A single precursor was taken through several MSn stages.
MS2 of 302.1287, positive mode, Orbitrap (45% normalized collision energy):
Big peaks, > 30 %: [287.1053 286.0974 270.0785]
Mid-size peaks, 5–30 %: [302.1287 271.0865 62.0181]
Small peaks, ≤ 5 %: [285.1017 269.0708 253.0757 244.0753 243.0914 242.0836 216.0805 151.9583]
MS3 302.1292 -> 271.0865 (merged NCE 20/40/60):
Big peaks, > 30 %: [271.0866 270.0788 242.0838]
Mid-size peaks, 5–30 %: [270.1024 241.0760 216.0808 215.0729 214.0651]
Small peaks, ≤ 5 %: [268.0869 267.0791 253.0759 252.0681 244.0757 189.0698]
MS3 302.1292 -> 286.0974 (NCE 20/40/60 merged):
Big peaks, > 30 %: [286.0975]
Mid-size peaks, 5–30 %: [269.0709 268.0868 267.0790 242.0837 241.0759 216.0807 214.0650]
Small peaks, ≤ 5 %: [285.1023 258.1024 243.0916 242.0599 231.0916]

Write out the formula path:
C19H16N3O+ -(CH5N)-> C18H11N2O+
C19H16N3O+ -(CH4)-> C18H12N3O+
Precursor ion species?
[M+H]+
Predicted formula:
C19H15N3O
Top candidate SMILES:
COc1nc(N)c(C#N)c(-c2ccccc2)c1-c1ccccc1
